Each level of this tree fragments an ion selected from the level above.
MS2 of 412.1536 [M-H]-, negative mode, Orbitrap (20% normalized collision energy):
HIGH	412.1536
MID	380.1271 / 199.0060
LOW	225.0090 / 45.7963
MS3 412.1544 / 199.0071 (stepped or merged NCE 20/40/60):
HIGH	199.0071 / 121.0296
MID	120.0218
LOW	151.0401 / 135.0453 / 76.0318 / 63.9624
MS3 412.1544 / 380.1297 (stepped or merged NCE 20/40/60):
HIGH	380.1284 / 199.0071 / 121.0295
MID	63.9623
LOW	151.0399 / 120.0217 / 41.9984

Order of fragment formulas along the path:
C18H26N3O6S-, minus C10H19N3O2 gives C8H7O4S-
C18H26N3O6S-, minus CH4O gives C17H22N3O5S-
Q: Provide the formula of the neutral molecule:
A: C18H27N3O6S
Q: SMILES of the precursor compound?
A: COC(=O)c1ccc(OC)c(S(=O)(=O)NCC2CCN(C(=O)N(C)C)CC2)c1
